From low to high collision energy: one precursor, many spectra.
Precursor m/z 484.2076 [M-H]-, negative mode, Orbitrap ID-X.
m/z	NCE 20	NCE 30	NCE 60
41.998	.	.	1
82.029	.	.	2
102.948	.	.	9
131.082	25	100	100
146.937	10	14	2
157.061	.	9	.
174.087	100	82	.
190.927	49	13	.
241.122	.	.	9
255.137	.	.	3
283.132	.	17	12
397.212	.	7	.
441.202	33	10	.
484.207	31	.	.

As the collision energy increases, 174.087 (C6H12N3O3-) gives way to 131.082 (C5H11N2O2-) as the dominant ion.
1. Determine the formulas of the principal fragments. 441.202 C24H29N2O6-; 283.132 C18H19O3-; 174.087 C6H12N3O3-; 131.082 C5H11N2O2-
2. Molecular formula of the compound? C25H31N3O7
3. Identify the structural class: Phenylpropanoids and polyketides > Coumarins and derivatives
4. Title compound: EiM07-29236
5. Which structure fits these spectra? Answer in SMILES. Cc1c(CC(=O)NC(CCCNC(N)=O)C(=O)O)c(=O)oc2c(C)c3occ(C(C)(C)C)c3cc12
